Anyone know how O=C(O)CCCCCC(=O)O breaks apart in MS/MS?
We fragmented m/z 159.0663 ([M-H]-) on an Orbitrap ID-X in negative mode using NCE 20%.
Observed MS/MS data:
95.0499 (6, C6H7O-), 97.0656 (100, C6H9O-), 115.0762 (28, C6H11O2-), 141.0555 (3, C7H9O3-), 159.0661 (38, C7H11O4-)
